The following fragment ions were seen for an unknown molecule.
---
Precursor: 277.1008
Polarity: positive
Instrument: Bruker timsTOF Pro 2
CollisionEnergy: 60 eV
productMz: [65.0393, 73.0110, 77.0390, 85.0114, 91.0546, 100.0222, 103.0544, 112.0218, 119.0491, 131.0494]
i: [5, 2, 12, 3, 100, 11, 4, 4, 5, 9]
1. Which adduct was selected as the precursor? [M+H]+
2. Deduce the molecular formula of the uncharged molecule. C14H16N2O2S
3. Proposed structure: Cc1ncsc1CNC(C)c1cccc2c1OCO2
